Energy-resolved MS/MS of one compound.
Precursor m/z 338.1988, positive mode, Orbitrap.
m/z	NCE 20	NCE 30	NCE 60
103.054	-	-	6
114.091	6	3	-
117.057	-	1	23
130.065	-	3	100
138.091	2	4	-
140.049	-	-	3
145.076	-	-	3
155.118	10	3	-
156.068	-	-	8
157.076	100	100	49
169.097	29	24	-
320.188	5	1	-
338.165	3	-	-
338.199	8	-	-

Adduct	[M+H]+
Fragments	130.065 C9H8N+; 117.057 C8H7N+
Formula	C19H23N5O
Smiles	OC1CC(Cn2cccn2)CC1NCc1ccnn1-c1ccccc1
